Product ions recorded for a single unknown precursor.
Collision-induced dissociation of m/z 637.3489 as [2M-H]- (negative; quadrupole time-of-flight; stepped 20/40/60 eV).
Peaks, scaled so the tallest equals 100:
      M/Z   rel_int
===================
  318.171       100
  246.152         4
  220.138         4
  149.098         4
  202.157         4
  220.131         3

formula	C18H25NO4
groups	carboxylic acid; amide; benzene ring
smiles	CC(Oc1ccc(C(C)(C)C)cc1)C(=O)NC1CC(C(=O)O)C1
name	(1s,3s)-3-[2-(4-tert-butylphenoxy)propanamido]cyclobutane-1-carboxylic acid
